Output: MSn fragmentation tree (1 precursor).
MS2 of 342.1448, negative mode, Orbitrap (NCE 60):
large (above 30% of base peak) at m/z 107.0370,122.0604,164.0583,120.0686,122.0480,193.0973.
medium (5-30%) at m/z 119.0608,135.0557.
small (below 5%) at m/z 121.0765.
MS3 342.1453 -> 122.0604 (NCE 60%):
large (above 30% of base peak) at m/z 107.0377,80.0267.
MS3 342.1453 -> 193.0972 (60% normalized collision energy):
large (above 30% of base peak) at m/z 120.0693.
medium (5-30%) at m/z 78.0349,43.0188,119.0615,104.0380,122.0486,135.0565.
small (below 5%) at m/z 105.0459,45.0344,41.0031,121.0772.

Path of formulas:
C18H20N3O4- -(C11H12N2O3)-> C7H8NO-
C18H20N3O4- -(C8H7NO2)-> C10H13N2O2-
Adduct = [M-H]-
Formula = C18H21N3O4
Smiles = CCOC(=O)c1cc(NC(=O)Nc2cccc(OC)c2)c(C)nc1C
